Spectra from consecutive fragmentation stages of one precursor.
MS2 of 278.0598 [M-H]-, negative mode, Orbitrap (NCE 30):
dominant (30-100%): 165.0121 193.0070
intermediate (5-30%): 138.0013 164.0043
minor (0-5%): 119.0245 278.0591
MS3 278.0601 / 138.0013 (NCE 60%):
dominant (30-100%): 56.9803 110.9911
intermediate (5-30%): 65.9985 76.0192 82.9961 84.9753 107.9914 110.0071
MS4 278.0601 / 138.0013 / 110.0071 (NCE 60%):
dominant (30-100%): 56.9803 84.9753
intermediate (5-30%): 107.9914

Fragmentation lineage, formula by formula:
C12H12N3O3S-, minus C6H8N2O2 gives C6H4NOS-, minus CO gives C5H4NS-
Formula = C12H13N3O3S
Smiles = CC(C)NC(=O)Nc1nc2cc3c(cc2s1)OCO3
